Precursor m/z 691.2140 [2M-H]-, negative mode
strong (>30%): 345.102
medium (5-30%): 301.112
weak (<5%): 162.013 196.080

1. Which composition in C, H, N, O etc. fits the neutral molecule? C16H18N4O3S
2. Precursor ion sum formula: C32H35N8O6S2-
3. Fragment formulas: 162.013 C7H4N3S-
4. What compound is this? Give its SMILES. O=C(O)CCC1CCCN(C(=O)c2csc(-c3ncccn3)n2)C1
5. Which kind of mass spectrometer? Bruker timsTOF Pro 2
6. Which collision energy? stepped 20/40/60 eV
7. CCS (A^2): 244.4
